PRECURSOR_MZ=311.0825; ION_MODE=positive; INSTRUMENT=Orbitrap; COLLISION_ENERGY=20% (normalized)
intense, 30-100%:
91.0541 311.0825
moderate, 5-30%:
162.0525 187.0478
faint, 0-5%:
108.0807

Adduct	[M+H]+
Neutral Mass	310.0752
Candidate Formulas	C14H16Cl2N4 (+0.1 ppm), C15H13F3N2S (+0.2 ppm), C20H10N2O2 (+3.2 ppm); 33 CHNOPSFCl formulas within 5 ppm
Formula	C15H13F3N2S
Fragments	162.0525 C7H7F3N+, 108.0807 C7H10N+, 91.0541 C7H7+
Diagnostic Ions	91.0541 = benzyl/tropylium
Smiles	FC(F)(F)c1cccc(NC(=S)NCc2ccccc2)c1
